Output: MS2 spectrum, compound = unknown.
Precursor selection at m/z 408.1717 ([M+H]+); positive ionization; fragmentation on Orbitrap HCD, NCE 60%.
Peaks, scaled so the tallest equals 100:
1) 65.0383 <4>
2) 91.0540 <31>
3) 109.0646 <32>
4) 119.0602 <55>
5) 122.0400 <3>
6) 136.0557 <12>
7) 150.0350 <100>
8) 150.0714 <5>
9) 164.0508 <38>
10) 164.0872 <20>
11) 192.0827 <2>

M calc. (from [M+H]+): 408.1717 - 1.0073 = 407.1644 Da
Taking C23H22FN3O3 from the 65 candidates at 5 ppm (-0.2 ppm error, RDBE 14).
Peak-by-peak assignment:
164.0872 C10H11FN+, loss of C13H12N2O3
164.0508 C9H7FNO+, loss of C14H16N2O2
150.0714 C9H9FN+, loss of C14H14N2O3
150.0350 C8H5FNO+, loss of C15H18N2O2
136.0557 C8H7FN+, loss of C15H16N2O3
91.0540 C7H7+, loss of C16H16FN3O3; benzyl/tropylium
These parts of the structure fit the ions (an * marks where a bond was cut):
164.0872 *N1c2ccc(F)cc2CCC1C
150.0714 *C1CCc2cc(F)ccc2N1*
91.0540 *c1ccccc1C
We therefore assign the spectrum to COc1cc(=O)n(-c2ccccc2C)nc1C(=O)N1c2ccc(F)cc2CCC1C, a compound of formula C23H22FN3O3.
